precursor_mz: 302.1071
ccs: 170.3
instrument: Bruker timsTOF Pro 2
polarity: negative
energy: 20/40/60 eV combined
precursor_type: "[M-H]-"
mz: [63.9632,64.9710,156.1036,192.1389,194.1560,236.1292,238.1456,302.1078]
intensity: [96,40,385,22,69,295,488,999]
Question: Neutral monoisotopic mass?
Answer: 303.1140
Question: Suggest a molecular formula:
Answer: C13H21NO5S
Question: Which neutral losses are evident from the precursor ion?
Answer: O2S (sulfur dioxide) to 238.1456
Question: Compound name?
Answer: 3-[1-(1,1-dioxo-1lambda6-thiolane-3-carbonyl)piperidin-2-yl]propanoic acid
Question: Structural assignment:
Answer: O=C(O)CCC1CCCCN1C(=O)C1CCS(=O)(=O)C1
